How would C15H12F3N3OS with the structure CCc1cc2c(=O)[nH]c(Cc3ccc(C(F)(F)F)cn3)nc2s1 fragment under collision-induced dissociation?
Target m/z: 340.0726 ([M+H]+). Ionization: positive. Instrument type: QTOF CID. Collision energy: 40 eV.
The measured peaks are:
strong (>30%): 160.0374 154.0327 340.0736
medium (5-30%): 323.0473 187.0485 308.0236 188.0339 295.0520 99.0270 153.0486 178.0481 325.0504
Ion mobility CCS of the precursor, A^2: 174.0
